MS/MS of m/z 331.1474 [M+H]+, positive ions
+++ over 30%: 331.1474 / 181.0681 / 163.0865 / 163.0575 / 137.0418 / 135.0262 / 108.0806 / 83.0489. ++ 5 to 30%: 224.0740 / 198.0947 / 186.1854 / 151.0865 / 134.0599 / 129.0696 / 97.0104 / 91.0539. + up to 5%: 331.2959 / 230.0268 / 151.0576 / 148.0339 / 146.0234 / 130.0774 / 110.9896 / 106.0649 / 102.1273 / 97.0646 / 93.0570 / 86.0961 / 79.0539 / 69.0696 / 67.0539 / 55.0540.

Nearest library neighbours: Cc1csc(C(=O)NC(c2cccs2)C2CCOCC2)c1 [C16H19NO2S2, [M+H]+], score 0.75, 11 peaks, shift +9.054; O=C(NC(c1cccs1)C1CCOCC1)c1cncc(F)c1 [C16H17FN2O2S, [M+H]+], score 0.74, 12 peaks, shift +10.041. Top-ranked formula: C18H22N2O2S. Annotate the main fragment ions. 181.0681 C10H13OS+, 163.0865 C9H11N2O+, 163.0575 C10H11S+, 137.0418 C8H9S+, 135.0262 C8H7S+, 108.0806 C7H10N+, 97.0104 C5H5S+, 83.0489 C5H7O+. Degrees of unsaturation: 9. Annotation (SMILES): Cc1ccccc1NC(=O)NCC1(c2cccs2)CCOCC1. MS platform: Orbitrap ID-X. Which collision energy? NCE 20/30/60 merged.
